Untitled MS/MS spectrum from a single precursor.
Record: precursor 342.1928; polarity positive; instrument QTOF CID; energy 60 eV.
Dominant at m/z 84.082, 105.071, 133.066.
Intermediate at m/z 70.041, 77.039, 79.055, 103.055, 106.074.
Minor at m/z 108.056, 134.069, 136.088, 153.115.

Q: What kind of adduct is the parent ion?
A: [M+H]+
Q: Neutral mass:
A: 341.1852
Q: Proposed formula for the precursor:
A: C18H24N5O2+
Q: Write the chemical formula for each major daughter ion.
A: 133.066 C9H9O+; 105.071 C8H9+; 84.082 C5H10N+
Q: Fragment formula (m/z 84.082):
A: C5H10N+
Q: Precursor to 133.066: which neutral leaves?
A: C9H15N5O
Q: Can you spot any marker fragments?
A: 84.082 = tetrahydropyridinium (piperidine type); 77.039 = phenyl
Q: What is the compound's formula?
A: C18H23N5O2
Q: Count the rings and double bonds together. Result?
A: 10
Q: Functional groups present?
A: amide; benzene ring; piperidine
Q: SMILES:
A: Cc1cc(C)cc(C(=O)NCC(=O)N2CCCCC2c2nc[nH]n2)c1
